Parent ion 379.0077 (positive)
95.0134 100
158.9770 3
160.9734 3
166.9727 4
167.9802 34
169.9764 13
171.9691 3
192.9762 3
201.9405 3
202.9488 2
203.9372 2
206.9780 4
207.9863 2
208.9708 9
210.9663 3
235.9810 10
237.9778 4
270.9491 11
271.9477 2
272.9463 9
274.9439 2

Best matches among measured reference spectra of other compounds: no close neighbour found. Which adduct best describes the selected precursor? [M+H]+. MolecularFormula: C17H12Cl2N2O2S. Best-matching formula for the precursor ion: C17H13Cl2N2O2S+. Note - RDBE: 12. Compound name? N-[4-(3,4-dichlorophenyl)-1,3-thiazol-2-yl]-N-(prop-2-en-1-yl)furan-2-carboxamide. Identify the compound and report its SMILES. C=CCN(C(=O)c1ccco1)c1nc(-c2ccc(Cl)c(Cl)c2)cs1. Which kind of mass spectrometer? Bruker timsTOF Pro 2. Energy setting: 60 eV. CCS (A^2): 182.8.
